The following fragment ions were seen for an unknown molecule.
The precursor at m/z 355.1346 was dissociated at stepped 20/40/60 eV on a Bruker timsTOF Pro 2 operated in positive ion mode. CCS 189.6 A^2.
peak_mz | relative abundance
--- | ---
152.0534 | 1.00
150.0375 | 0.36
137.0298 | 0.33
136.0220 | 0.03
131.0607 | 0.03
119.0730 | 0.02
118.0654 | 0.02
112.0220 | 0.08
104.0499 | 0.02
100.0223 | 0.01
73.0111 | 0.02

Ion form [M+H]+; neutral M computed as 355.1346 - 1.0073 = 354.1273.
Q: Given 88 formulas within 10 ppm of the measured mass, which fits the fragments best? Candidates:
C14H19FN6O2S -0.3 ppm, 99%
C15H23N4O2PS -1.7 ppm, 99%
C9H20ClFN10S +2.1 ppm, 98%
C16H23ClN4OS -2.2 ppm, 99%
C17H18N6OS +2.9 ppm, 99%
Coverage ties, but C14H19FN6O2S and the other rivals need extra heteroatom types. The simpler C17H18N6OS is right (+2.9 ppm; RDBE 12).
Major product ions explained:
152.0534 C8H10NS+, loss of C9H9N5O
150.0375 C8H8NS+, loss of C9H11N5O
137.0298 C7H7NS+, loss of C10H12N5O
136.0220 C7H6NS+, loss of C10H13N5O
112.0220 C5H6NS+, loss of C12H13N5O
Substructure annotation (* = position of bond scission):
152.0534 *C(c1ncc(C)s1)C1CC1
150.0375 *C(c1ncc(C)s1)C1CC1
137.0298 *c1cnc(C(*)C2CC2)s1
136.0220 *c1cnc(C(*)C2CC2)s1
Taken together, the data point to Cc1cnc(C(NC(=O)Cc2ccc(-n3cnnn3)cc2)C2CC2)s1 (C17H18N6OS).
